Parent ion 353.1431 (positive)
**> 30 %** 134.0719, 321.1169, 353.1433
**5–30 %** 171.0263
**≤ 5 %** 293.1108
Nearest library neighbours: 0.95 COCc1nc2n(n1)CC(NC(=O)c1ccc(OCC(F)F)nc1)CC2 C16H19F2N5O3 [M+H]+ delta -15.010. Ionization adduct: [M+H]+. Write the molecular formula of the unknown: C16H18F2N4O3. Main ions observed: 321.1169 C15H15F2N4O2+, 171.0263 C8H5F2O2+. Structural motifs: amide, methoxy, benzene ring. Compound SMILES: COCc1nc2n(n1)CC(NC(=O)c1ccc(OC(F)F)cc1)CC2. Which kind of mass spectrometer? Bruker timsTOF Pro 2. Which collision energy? 20 eV. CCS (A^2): 185.7.
